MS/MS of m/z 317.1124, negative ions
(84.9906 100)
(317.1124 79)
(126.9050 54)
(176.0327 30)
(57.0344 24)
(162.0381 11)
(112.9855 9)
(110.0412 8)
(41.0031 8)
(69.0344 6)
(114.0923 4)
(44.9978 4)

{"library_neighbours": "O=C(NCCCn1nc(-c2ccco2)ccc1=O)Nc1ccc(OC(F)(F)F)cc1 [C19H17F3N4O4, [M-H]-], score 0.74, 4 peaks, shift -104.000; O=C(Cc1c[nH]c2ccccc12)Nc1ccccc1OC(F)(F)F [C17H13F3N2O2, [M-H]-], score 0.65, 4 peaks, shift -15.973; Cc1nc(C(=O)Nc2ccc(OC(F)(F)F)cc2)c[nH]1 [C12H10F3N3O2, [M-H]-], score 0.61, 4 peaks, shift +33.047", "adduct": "[M-H]-", "neutral_mass": "318.1191", "candidate_formulas": "C14H17F3N2O3 (+1.7 ppm), C10H19N6O4P (-2.7 ppm), C13H22ClF3O3 (-4.0 ppm); 26 CHNOPSFCl formulas within 5 ppm", "formula": "C14H17F3N2O3", "precursor_ion": "C14H16F3N2O3-", "smiles": "CC1(O)CCN(C(=O)Nc2ccc(OC(F)(F)F)cc2)CC1", "instrument": "Orbitrap ID-X, MSn scans merged into one pseudo-MS2", "collision_energy": "NCE 20/40/45/60 merged"}
